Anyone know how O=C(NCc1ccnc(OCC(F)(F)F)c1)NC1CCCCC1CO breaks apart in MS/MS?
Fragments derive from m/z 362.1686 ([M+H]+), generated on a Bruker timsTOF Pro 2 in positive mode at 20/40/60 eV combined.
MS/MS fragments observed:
mass	relative abundance	Ion
95.0859	0.69	C7H11+
130.1232	1.00	C7H16NO+
190.0482	0.40	C8H7F3NO+
207.0750	0.62	C8H10F3N2O+
233.0542	0.42	C9H8F3N2O2+
250.0808	0.55	C9H11F3N3O2+
344.1597	0.23	C16H21F3N3O2+
362.1694	0.94	C16H23F3N3O3+
